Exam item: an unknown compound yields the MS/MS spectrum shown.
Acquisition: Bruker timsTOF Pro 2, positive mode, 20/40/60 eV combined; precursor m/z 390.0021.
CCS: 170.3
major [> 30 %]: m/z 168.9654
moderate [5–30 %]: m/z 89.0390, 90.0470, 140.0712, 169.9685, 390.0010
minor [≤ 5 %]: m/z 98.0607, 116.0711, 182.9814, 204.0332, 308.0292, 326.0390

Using [M+H]+, the arithmetic 390.0021 - 1.0073 gives 388.9948 Da for M.
Allowing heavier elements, C14H16BrNO5S fits at +4.0 ppm (RDBE 7).
Going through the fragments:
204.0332 C7H10NO4S+, loss of C7H7BrO
168.9654 C7H6Br+, loss of C7H11NO5S
140.0712 C7H10NO2+, loss of C7H7BrO3S
116.0711 C5H10NO2+, loss of C9H7BrO3S
98.0607 C5H8NO+, loss of C9H9BrO4S
90.0470 C7H6+, loss of C7H11BrNO5S
89.0390 C7H5+, loss of C7H12BrNO5S
Structural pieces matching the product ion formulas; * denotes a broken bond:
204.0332 *C(=O)C1CCN(C(=O)CS(*)(=O)=O)C1
168.9654 *Cc1cccc(Br)c1
140.0712 *CC(=O)N1CCC(C(*)=O)C1
116.0711 *N1CCC(C(=O)O)C1
The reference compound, O=C(O)C1CCN(C(=O)CS(=O)(=O)Cc2cccc(Br)c2)C1, has the formula C14H16BrNO5S.
